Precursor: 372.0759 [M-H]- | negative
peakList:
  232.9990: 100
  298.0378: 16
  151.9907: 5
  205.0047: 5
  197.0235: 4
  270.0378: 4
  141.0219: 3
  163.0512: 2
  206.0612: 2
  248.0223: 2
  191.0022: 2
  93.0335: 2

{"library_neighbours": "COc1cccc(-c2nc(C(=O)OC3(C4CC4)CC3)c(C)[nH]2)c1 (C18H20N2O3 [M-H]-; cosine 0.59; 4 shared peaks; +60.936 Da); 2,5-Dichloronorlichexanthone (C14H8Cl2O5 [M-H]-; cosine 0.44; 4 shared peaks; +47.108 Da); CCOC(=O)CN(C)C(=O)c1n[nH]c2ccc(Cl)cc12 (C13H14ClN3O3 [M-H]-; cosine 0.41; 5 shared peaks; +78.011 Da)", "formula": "C18H16ClN3O4", "fragments": "298.0378 C15H9ClN3O2-", "smiles": "COc1ccc(Cl)cc1-c1cc(NC(=O)c2occ3c2CCOC3)[nH]n1", "name": "N-[3-(5-chloro-2-methoxyphenyl)-1H-pyrazol-5-yl]-4H,6H,7H-furo[3,4-c]pyran-1-carboxamide", "instrument": "Bruker timsTOF Pro 2", "collision_energy": "60 eV", "ccs": "193.8"}
